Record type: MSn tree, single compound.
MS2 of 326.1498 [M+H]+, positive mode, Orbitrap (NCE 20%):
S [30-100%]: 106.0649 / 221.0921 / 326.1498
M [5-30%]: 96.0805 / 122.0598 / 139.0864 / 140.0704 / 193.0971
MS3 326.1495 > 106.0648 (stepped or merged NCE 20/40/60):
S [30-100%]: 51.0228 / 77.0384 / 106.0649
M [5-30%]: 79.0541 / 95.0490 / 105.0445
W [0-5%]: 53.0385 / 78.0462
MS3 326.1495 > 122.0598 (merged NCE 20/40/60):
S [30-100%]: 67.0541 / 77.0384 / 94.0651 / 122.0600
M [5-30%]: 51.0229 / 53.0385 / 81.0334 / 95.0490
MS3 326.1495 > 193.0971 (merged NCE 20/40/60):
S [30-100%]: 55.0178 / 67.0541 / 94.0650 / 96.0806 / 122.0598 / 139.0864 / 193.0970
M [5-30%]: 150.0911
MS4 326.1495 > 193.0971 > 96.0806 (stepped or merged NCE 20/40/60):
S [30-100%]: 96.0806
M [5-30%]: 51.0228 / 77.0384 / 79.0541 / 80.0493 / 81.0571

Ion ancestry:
C18H20N3O3+ -(C11H12N2O3)-> C7H8N+
C18H20N3O3+ -(C11H12N2O2)-> C7H8NO+
C18H20N3O3+ -(C8H7NO)-> C10H13N2O2+ -(C4H3NO2)-> C6H10N+
{"formula": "C18H19N3O3", "smiles": "O=C(Nc1onc2c1CCCC2)C1CC(=O)N(c2ccccc2)C1"}
